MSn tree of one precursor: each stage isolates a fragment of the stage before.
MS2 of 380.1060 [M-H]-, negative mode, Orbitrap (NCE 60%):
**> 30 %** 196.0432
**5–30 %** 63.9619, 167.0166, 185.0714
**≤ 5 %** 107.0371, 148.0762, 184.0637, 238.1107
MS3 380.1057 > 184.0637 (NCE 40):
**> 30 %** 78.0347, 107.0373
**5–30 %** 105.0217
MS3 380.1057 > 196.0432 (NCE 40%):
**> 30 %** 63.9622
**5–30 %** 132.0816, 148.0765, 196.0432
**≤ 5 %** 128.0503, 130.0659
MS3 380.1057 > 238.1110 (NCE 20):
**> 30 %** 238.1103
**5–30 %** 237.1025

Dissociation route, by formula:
C20H18N3O3S- -(C9H10NO2S)-> C11H8N2O-
C20H18N3O3S- -(C11H8N2O)-> C9H10NO2S-
1. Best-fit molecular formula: C20H19N3O3S
2. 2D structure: O=S(=O)(Nc1ccc(Oc2cccnc2)cc1)c1ccc2c(c1)CNCC2
